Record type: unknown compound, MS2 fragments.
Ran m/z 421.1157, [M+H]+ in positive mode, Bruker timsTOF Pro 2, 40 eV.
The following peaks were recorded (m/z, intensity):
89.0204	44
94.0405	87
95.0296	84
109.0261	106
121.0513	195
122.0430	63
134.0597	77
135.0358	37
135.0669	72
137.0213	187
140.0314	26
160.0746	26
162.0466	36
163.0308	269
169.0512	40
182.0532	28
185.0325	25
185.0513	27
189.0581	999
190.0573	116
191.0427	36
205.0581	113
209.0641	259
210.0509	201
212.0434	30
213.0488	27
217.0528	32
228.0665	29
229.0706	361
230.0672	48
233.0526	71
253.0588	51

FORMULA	C17H12F4N8O
SMILES	Fc1cccc(-c2noc(C3(C(F)(F)F)CCN(c4nccn5nnnc45)C3)n2)c1
